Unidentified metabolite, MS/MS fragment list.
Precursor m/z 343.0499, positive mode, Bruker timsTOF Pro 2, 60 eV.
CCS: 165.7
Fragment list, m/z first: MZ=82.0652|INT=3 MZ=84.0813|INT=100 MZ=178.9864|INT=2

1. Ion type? [M+H]+
2. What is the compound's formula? C12H14ClF3N2O2S
3. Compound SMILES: O=S(=O)(NC1CCCNC1)c1c(Cl)cccc1C(F)(F)F
